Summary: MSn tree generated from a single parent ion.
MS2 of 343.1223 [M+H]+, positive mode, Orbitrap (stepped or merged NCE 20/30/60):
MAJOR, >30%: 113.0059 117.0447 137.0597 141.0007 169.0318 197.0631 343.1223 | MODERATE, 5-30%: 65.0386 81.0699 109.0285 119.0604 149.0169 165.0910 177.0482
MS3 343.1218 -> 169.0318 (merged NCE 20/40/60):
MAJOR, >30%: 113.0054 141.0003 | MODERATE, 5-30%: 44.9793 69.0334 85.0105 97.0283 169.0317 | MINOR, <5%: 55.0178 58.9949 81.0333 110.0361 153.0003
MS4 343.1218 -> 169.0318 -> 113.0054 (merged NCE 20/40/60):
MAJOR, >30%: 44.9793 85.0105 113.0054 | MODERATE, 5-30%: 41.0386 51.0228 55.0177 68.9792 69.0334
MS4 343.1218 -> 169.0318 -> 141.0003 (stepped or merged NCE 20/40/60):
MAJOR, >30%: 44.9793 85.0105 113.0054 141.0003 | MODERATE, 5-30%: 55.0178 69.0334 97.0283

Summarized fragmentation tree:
C17H19N4O2S+ -(C9H10N4)-> C8H9O2S+ -(C3H4O)-> C5H5OS+
C17H19N4O2S+ -(C9H10N4)-> C8H9O2S+ -(C2H4)-> C6H5O2S+
FORMULA	C17H18N4O2S
SMILES	CCOc1ccc(OCCSc2nnnn2-c2ccccc2)cc1
NAME	5-[2-(4-Ethoxy-phenoxy)-ethylsulfanyl]-1-phenyl-1H-tetrazole
